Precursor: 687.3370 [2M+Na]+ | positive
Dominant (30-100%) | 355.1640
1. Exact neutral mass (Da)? 332.1736
2. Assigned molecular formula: C18H24N2O4
3. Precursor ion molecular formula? C36H48N4NaO8+
4. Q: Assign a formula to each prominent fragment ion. 355.1640 C18H24N2NaO4+
5. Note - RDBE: 8
6. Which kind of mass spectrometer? Bruker timsTOF Pro 2
7. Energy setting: 40 eV
8. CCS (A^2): 261.0
